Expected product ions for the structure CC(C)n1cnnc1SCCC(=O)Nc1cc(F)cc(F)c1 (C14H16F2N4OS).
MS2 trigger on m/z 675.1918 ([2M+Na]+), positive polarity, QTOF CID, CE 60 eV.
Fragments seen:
73.0475 122
147.0650 35
166.0389 48
221.0852 72
349.0904 999 C14H16F2N4NaOS+
